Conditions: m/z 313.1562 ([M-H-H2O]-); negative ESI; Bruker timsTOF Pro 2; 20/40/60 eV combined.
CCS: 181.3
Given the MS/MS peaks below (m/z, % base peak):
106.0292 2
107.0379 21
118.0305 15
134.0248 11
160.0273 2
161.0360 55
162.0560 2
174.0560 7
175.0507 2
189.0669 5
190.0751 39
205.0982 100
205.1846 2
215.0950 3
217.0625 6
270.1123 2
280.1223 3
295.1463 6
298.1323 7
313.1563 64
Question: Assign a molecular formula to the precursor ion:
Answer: C18H21N2O3-
Question: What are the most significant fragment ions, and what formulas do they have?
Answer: 205.0982 C11H13N2O2-; 190.0751 C10H10N2O2-; 134.0248 C7H4NO2-; 118.0305 C7H4NO-; 107.0379 C6H5NO-
Question: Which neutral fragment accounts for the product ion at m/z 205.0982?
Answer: C7H8O
Question: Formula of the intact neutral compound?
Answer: C18H24N2O4
Question: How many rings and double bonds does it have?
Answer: 8
Question: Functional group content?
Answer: amide; benzene ring
Question: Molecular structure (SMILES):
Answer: CC(NC(=O)CC1CCCC1)C(=O)NCc1cccc2c1OCO2
